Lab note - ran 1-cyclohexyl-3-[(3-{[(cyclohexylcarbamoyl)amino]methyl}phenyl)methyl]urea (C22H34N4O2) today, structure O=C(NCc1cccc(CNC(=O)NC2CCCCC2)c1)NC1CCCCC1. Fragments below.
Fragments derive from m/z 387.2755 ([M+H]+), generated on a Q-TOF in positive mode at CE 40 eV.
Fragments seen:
m/z | relative abundance | Annotation
:-: | :-: | :-:
83.0857 | 9 | C6H11+
98.0967 | 100 | C6H12N+
100.1112 | 13 | C6H14N+
105.0706 | 10 | C8H9+
120.0803 | 46 | C8H10N+
163.0882 | 67 | C9H11N2O+
165.1034 | 16 | C9H13N2O+
245.1633 | 19 | 
Collision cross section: 197.6
